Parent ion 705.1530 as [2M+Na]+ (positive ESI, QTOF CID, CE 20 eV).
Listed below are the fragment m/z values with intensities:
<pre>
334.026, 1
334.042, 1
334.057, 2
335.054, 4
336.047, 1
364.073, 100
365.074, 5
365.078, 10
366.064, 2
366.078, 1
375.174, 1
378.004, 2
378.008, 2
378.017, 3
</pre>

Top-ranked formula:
C17H15N3O3S
Which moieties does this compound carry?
nitrile, sulfonamide, benzene ring
SMILES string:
CC(NS(=O)(=O)Cc1noc2ccccc12)c1ccc(C#N)cc1
